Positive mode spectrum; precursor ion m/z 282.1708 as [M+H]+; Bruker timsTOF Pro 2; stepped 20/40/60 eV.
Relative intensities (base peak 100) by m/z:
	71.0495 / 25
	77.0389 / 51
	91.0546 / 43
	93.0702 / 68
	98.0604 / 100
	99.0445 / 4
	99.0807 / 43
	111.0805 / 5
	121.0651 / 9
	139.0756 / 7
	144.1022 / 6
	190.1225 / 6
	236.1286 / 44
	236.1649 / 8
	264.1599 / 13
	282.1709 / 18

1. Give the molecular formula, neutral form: C15H23NO4
2. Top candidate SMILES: CCOC1(C(=O)NC2CC3CC(C(=O)O)CC32)CCC1
